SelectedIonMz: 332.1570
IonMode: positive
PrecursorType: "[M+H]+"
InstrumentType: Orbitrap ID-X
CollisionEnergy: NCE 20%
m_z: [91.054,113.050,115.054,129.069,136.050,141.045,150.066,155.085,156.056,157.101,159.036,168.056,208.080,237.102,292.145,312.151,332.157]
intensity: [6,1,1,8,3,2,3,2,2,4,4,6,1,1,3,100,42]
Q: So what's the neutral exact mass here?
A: 331.1496
Q: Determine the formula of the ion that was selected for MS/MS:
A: C18H20F2N3O+
Q: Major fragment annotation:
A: 312.151 C18H19FN3O+, 168.056 C7H7FN3O+, 159.036 C6H5F2N2O+, 129.069 C10H9+, 91.054 C7H7+
Q: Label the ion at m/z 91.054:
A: C7H7+
Q: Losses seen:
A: FH (hydrogen fluoride) to 312.151
Q: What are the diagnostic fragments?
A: 91.054 = benzyl/tropylium
Q: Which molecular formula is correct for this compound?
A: C18H19F2N3O
Q: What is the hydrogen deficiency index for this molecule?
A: 10
Q: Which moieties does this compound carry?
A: amide, benzene ring, pyrazole
Q: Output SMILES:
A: Cn1cc(C(=O)N2CC3(CC(c4ccccc4)C3)C2)c(C(F)F)n1
